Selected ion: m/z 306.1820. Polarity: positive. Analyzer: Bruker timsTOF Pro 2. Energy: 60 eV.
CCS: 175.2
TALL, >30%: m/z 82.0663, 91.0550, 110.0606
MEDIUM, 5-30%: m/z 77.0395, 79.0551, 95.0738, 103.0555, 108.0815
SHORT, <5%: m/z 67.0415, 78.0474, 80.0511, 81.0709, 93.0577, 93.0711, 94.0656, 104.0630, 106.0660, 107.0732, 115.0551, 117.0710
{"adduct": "[M+H]+", "formula": "C16H23N3O3", "smiles": "CCc1nc(CNC(=O)NCC23CC2COC32CCC2)co1"}
